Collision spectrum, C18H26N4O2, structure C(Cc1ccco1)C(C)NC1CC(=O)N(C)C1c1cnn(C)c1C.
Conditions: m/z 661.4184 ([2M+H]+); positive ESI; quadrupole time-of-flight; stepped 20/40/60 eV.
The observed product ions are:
- Intense: 331.213
- Moderate: 178.098	209.140
- Faint: 81.034	123.081	150.103	152.119	192.113	208.133	235.145	258.162	300.172
Collision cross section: 259.0
